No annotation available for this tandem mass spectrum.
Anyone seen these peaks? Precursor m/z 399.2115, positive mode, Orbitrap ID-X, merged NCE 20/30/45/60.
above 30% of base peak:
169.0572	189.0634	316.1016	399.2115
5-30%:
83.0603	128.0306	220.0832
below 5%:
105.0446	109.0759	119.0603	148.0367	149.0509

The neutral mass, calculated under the [M+H]+ assumption, is 399.2115 - 1.0073 = 398.2042 Da.
A 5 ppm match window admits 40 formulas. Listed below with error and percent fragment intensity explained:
C18H25F3N6O +0.1 ppm, 56%
C13H31N6O6P -0.1 ppm, 52%
C14H31ClN6O5 -0.6 ppm, 50%
C15H35ClN6S2 -2.7 ppm, 49%
Best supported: C18H25F3N6O, mass error +0.1 ppm, RDBE 8.
Assign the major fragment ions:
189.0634 C8H8F3N2+, loss of C10H18N4O
169.0572 C8H7F2N2+, loss of C10H19FN4O
149.0509 C8H6FN2+, loss of C10H20F2N4O
105.0446 C6H5N2+, loss of C12H21F3N4O
83.0603 C4H7N2+, loss of C14H19F3N4O
The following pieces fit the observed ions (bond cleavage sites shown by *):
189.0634 *C(CC(*)C(F)(F)F)c1cnn(C)c1
105.0446 *CC(*)c1cnn(C)c1
83.0603 *c1cnn(C)c1
Final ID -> CCCN(CCC)C(=O)c1cc2n(n1)C(C(F)(F)F)CC(c1cnn(C)c1)N2 | C18H25F3N6O
